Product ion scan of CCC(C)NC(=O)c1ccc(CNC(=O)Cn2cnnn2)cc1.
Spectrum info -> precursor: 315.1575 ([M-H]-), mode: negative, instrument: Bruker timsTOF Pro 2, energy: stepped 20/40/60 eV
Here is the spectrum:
# DOMINANT
287.152
# INTERMEDIATE
104.051; 176.107; 203.118; 245.130
# MINOR
146.061; 217.135; 231.114
